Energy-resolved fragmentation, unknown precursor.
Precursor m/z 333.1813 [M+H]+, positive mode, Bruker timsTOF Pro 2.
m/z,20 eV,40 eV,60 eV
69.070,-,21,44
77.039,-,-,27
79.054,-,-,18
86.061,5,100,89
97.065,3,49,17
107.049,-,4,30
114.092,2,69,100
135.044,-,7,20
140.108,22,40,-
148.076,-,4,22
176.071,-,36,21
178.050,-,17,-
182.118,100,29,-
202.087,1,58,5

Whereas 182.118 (C10H16NO2+) is the most intense fragment under gentle conditions, 114.092 (C6H12NO+) prevails under harsh ones.
formula	C18H24N2O4
smiles	Cc1ccc(C(=O)O)cc1NC(=O)CC(C)NC(=O)C1CCCC1
name	3-[3-(cyclopentylformamido)butanamido]-4-methylbenzoic acid
